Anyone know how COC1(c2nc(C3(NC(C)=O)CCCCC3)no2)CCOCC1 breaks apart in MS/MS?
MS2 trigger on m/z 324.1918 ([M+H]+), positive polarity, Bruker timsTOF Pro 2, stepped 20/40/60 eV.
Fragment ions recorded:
strong (>30%): 115.0757 [C6H11O2+] 98.0966 [C6H12N+]
medium (5-30%): 324.1924 [C16H26N3O4+] 292.1661 [C15H22N3O3+] 265.1557 [C14H21N2O3+] 233.1289 [C13H17N2O2+] 140.1074 [C8H14NO+] 135.0922 [C8H11N2+] 85.0650 [C5H9O+] 81.0701 [C6H9+]
weak (<5%): 123.0922 [C7H11N2+] 111.0444 83.0492 [C5H7O+] 79.0543 [C6H7+]
Collision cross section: 176.5
